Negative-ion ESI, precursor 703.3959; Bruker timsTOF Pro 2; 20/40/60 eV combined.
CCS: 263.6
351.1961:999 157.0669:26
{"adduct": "[2M-H]-", "formula": "C19H24N6O", "fragments": "351.1961 C19H23N6O-", "smiles": "c1cccc(C(NCC2CCCOC2c2ccnn2C)c2nnc[nH]2)c1"}
